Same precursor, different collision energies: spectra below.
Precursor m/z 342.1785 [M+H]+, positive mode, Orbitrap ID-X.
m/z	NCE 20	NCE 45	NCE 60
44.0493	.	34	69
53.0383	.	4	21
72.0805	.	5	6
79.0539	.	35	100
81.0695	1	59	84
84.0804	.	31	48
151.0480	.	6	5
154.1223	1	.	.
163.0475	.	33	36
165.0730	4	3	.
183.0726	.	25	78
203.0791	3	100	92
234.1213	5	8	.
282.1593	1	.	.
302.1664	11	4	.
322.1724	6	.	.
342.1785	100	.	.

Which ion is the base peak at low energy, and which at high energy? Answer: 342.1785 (C17H23F3N3O+) and 79.0539 (C6H7+), respectively.
Formula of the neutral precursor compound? C17H22F3N3O. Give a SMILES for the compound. C#CCCCCC(=O)N(C)CC1CCc2nc(C(F)(F)F)cn2C1.
